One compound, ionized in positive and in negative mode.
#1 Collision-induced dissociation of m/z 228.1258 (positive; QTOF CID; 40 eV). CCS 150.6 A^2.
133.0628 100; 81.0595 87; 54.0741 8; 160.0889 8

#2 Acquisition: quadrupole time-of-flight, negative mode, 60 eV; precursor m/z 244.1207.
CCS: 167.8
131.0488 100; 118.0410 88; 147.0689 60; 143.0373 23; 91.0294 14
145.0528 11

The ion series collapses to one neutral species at 245.1291 from 228.1258 as [M+H-H2O]+, 245.1280 from 244.1207 as [M-H]-.
FORMULA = C12H15N5O
FRAGMENTS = from the [M+H-H2O]+ precursor, 133.0628 C7H7N3+
SMILES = NC1(C(=O)NCc2nc3cccnc3[nH]2)CCC1
